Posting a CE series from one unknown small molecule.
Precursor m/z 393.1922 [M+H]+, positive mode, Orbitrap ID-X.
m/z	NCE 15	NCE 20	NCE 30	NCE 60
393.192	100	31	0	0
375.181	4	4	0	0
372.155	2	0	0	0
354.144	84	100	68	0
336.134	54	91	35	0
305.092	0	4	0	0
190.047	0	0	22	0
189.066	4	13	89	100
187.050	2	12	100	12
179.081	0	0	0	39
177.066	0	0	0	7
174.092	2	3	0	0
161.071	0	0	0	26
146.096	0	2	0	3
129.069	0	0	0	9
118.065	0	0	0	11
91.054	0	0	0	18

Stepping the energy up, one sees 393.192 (C22H25N4O3+) lose its lead to 189.066 (C10H9N2O2+).
Identify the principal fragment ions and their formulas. 336.134 C19H18N3O3+; 189.066 C10H9N2O2+; 187.050 C10H7N2O2+; 161.071 C9H9N2O+; 118.065 C8H8N+; 91.054 C7H7+
Molecular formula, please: C22H24N4O3
Report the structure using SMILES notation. CN(Cc1ccc(C(=O)NC2CC2)cc1)C(=O)c1cccc(N2CCNC2=O)c1
